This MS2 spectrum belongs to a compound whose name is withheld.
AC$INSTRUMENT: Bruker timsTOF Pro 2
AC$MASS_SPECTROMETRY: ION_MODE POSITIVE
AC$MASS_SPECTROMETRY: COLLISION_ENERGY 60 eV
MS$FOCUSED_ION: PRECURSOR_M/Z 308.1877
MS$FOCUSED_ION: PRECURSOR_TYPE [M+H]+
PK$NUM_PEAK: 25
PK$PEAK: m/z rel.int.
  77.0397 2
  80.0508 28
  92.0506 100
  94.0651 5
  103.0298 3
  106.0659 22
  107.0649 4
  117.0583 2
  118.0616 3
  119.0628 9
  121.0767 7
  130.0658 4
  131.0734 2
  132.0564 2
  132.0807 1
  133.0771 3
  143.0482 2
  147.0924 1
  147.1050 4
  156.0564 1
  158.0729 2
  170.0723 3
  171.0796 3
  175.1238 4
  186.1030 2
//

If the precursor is [M+H]+, then M = 308.1877 - 1.0073 = 307.1804 Da.
16 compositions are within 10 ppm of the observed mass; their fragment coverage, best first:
C15H22FN5O -1.4 ppm, 95%
C18H21N5 +2.4 ppm, 93%
C15H25N5S -8.6 ppm, 93%
C17H26ClN3 -3.6 ppm, 90%
Tie-break: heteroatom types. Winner C18H21N5 (+2.4 ppm, RDBE 11); runner-up C15H22FN5O needs more element kinds.
Candidate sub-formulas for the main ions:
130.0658 C9H8N+, loss of C9H14N4
121.0767 C7H9N2+, loss of C11H13N3
119.0628 C7H7N2+, loss of C11H15N3
106.0659 C7H8N+, loss of C11H14N4
94.0651 C6H8N+, loss of C12H14N4
92.0506 C6H6N+, loss of C12H16N4
80.0508 C5H6N+, loss of C13H16N4
Our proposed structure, CN(c1ccc(C#N)cn1)C1CCN(Cc2ccncc2)CC1, matches the formula C18H21N5.
